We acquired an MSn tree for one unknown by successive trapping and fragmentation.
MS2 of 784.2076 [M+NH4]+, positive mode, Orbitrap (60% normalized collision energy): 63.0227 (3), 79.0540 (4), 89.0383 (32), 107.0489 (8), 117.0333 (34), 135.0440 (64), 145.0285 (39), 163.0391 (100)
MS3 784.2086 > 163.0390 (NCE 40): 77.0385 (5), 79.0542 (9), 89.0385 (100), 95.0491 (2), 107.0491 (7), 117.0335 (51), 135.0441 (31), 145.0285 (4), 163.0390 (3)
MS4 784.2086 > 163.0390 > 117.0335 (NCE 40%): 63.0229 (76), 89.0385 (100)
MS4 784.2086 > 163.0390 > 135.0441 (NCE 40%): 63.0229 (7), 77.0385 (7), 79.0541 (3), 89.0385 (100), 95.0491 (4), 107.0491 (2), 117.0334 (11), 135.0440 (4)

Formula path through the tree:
C37H38NO18+ -(C28H31NO15)-> C9H7O3+ -(CH2O2)-> C8H5O+
C37H38NO18+ -(C28H31NO15)-> C9H7O3+ -(CO)-> C8H7O2+
Formula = C37H34O18
Smiles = CC(C)C(=O)OC(C(=O)O)C(OC(=O)C=Cc1ccc(O)c(O)c1)C(OC(=O)C=Cc1ccc(O)c(O)c1)C(OC(=O)C=Cc1ccc(O)c(O)c1)C(=O)O
Name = 2,3,4-tris[[(E)-3-(3,4-dihydroxyphenyl)prop-2-enoyl]oxy]-5-(2-methylpropanoyloxy)hexanedioic acid
